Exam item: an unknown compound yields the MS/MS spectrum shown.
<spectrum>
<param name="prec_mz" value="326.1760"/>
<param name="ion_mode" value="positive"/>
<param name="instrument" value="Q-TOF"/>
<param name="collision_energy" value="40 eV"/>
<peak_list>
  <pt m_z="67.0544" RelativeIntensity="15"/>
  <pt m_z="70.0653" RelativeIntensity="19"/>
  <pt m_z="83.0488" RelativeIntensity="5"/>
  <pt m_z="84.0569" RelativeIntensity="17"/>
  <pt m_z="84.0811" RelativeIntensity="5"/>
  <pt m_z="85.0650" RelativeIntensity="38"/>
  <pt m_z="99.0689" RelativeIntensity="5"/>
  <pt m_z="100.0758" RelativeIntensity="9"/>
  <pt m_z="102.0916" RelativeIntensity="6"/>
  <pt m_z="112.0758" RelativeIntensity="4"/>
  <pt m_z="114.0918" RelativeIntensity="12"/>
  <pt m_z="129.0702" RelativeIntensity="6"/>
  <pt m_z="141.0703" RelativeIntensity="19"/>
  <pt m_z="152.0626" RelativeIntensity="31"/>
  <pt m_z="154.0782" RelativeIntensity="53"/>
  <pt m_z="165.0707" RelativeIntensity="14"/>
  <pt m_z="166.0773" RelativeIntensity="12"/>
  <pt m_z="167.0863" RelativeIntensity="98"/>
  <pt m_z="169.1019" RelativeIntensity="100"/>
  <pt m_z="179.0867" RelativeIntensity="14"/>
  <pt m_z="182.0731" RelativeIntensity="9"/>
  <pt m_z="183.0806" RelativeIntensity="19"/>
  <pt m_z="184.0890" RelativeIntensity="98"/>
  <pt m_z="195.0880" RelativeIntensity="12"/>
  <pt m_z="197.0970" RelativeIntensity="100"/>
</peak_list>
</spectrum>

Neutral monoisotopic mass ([M+H]+): 326.1760 - 1.0073 = 325.1687 Da
A 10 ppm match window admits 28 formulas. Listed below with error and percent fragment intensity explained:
C11H25FN5O3P +2.5 ppm, 80%
C20H23NO3 +2.9 ppm, 96%
C11H28N5O2PS -4.3 ppm, 82%
C13H20FN7O2 +7.6 ppm, 81%
Best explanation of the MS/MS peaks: C20H23NO3 (+2.9 ppm, RDBE 10).
Fragment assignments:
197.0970 C14H13O+, loss of C6H11NO2
184.0890 C13H12O+, loss of C7H12NO2
183.0806 C13H11O+, loss of C7H13NO2
169.1019 C13H13+, loss of C7H11NO3
167.0863 C13H11+, loss of C7H13NO3
154.0782 C12H10+, loss of C8H14NO3
152.0626 C12H8+, loss of C8H16NO3
141.0703 C11H9+, loss of C9H15NO3
85.0650 C5H9O+, loss of C15H15NO2
The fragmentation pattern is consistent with Cc1ccc(-c2ccc(OCC(=O)NCC3CCCO3)cc2)cc1, formula C20H23NO3.
